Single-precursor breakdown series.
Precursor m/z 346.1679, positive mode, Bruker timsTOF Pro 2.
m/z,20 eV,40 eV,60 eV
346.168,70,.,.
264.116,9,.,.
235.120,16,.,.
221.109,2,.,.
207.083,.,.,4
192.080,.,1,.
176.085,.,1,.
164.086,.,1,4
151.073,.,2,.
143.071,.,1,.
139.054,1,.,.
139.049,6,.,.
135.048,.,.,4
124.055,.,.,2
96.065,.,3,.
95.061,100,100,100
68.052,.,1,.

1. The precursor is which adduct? [M+H]+
2. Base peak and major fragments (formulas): 235.120 C11H15N4O2+
3. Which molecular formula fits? C17H20FN5O2
4. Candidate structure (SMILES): Cn1cc(CNC(=O)NC2CCCN(c3cccc(F)c3)C2=O)cn1
